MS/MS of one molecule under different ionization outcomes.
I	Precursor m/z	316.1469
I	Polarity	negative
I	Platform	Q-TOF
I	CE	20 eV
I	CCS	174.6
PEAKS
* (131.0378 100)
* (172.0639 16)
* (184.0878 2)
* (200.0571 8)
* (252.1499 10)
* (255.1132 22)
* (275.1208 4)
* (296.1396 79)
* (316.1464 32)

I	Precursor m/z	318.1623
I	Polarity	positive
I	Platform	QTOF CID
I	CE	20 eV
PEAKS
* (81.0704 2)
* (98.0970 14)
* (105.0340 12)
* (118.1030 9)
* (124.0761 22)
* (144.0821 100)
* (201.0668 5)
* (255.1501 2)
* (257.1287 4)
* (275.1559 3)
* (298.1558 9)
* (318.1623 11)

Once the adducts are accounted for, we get 317.1542 from 316.1469 as [M-H]-, 317.1550 from 318.1623 as [M+H]+.
Anyone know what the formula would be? C17H20FN3O2. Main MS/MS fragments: from the [M-H]- precursor, 296.1396 C17H18N3O2-, 255.1132 C15H15N2O2-, 252.1499 C16H18N3-, 200.0571 C11H8N2O2-, 172.0639 C10H8N2O-. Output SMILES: c1ccccc1-c1onc(C)c1NC(=O)N1CCCC(C)(F)C1. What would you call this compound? 3-fluoro-3-methyl-N-(3-methyl-5-phenyl-1,2-oxazol-4-yl)piperidine-1-carboxamide.
